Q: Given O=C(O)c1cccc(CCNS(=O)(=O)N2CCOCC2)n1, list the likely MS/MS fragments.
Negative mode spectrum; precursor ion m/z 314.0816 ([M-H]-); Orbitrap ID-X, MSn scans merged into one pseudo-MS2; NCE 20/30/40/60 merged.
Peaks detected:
Peak m/z	63.9623	64.9701	77.9655	78.9733	91.9811	92.0504	119.0615	136.0399	156.0123	165.0337	183.0227	270.0914
INTENSITY	12	19	23	7	9	100	13	35	7	12	42	20
